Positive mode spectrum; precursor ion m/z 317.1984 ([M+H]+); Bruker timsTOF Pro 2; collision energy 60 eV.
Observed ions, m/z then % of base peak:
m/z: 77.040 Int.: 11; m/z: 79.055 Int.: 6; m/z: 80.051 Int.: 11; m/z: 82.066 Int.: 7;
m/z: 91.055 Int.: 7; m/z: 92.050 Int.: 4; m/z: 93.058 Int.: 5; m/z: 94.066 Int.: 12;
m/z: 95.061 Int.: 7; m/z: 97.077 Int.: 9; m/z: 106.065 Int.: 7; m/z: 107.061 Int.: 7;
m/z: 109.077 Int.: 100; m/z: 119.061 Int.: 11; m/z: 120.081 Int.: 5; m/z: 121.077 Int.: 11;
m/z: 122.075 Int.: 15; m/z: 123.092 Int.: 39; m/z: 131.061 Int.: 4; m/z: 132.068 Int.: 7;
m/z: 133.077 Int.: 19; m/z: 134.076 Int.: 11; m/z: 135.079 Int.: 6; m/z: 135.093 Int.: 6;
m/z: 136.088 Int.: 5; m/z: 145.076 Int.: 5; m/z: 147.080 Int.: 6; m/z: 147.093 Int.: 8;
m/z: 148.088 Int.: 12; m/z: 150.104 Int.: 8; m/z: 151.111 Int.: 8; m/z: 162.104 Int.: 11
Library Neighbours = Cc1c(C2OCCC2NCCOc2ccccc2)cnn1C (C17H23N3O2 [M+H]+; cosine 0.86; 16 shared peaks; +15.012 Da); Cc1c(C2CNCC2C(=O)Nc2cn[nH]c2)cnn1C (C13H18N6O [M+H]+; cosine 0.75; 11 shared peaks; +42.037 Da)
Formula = C17H24N4O2
Smiles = Cc1c(C2OCCC2NCc2noc3c2CCCC3)cnn1C
